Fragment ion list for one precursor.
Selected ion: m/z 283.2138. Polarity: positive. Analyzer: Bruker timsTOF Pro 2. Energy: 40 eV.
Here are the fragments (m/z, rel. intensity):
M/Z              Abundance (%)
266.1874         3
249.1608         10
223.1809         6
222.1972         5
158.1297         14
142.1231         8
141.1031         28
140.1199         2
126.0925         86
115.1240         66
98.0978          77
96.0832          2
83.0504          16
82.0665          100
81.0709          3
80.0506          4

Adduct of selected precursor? [M+H]+
Assign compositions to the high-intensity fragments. 126.0925 C7H12NO+, 98.0978 C6H12N+, 82.0665 C5H8N+
Can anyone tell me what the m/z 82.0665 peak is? C5H8N+
Seeing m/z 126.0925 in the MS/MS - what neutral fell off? C7H15N3O
Determine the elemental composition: C14H26N4O2
2D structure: NC(=O)NCC1CCCCN1C(=O)CC1CCNCC1
Which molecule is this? ({1-[2-(piperidin-4-yl)acetyl]piperidin-2-yl}methyl)urea
